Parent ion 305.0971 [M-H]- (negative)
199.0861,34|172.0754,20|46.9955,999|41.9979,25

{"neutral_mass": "306.1038", "formula": "C15H18N2O3S", "diagnostic_ions": "41.9979 = cyanate", "class": "Organic acids and derivatives / Carboxylic acids and derivatives", "smiles": "CSCCC(NC(=O)c1ccc2ccn(C)c2c1)C(=O)O", "name": "EiM08-36790", "instrument": "Orbitrap ID-X", "collision_energy": "NCE 60%"}
